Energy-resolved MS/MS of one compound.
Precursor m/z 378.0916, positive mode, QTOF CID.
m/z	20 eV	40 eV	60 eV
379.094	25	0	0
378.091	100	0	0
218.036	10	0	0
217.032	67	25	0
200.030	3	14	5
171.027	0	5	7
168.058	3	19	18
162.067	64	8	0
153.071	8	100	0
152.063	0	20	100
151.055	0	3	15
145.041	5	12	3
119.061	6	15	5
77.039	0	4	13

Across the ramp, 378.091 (C20H16N3O3S+) is the base peak at the low end and 152.063 (C12H8+) at the high end.
1. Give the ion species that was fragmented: [M+H]+
2. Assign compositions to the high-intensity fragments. 217.032 C12H9O2S+; 162.067 C8H8N3O+; 153.071 C12H9+; 152.063 C12H8+; 151.055 C12H7+; 145.041 C8H5N2O+; 119.061 C7H7N2+; 77.039 C6H5+
3. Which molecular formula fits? C20H15N3O3S
4. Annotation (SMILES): O=S(=O)(Nc1nnc(-c2ccccc2)o1)c1ccccc1-c1ccccc1
5. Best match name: N-(5-phenyl-1,3,4-oxadiazol-2-yl)-[1,1'-biphenyl]-2-sulfonamide
